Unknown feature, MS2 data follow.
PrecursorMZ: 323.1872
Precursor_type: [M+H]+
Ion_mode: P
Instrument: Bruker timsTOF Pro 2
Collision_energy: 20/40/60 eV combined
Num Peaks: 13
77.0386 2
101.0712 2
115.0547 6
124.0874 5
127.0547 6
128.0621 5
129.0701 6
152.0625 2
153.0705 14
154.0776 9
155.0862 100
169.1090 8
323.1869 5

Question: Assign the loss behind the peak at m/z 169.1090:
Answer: C12H10
Question: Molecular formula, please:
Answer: C19H22N4O
Question: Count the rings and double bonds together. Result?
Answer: 11
Question: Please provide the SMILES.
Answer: CC(NC(=O)CNCCn1cccn1)c1cccc2ccccc12
